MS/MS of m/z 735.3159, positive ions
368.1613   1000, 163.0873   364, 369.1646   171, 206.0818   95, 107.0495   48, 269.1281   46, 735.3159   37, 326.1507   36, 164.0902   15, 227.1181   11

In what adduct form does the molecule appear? [2M+H]+. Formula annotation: C20H21N3O4. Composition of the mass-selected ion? C40H43N6O8+. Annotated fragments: 368.1613 C20H22N3O4+; 269.1281 C16H17N2O2+; 206.0818 C11H12NO3+; 163.0873 C9H11N2O+; 107.0495 C7H7O+. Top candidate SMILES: CC(=O)Nc1ccc(N2CC(C(=O)NCc3cccc(O)c3)CC2=O)cc1. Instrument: Bruker timsTOF Pro 2. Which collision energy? 20/40/60 eV combined. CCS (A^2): 259.8.
